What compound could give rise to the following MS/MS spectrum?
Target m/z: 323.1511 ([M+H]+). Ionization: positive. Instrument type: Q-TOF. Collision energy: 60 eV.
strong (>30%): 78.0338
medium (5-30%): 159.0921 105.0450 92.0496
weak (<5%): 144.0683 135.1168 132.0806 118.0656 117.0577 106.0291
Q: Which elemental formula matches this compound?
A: C18H18N4O2
Q: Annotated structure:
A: CC(C)C(NC(=O)c1ccccn1)c1nc(-c2ccccc2)no1
